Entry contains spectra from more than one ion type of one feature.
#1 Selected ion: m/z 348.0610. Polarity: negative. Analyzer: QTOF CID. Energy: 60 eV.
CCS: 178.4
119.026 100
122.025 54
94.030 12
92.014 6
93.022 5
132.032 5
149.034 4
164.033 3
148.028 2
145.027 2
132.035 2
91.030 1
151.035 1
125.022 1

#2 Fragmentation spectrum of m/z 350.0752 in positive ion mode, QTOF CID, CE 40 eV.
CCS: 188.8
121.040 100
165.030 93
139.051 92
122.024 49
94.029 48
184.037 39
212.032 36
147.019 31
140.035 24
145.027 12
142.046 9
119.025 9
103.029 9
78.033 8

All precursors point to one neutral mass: 349.0683 from 348.0610 as [M-H]-; 349.0679 from 350.0752 as [M+H]+.
1. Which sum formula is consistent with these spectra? C16H10F3N3O3
2. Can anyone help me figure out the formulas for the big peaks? from the [M+H]+ precursor, 212.032 C10H5F3NO+, 184.037 C9H5F3N+, 139.051 C6H7N2O2+, 121.040 C6H5N2O+, 94.029 C5H4NO+
3. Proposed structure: O=C(Nc1cc(-c2ccc(C(F)(F)F)cc2)no1)c1cc[nH]c(=O)c1
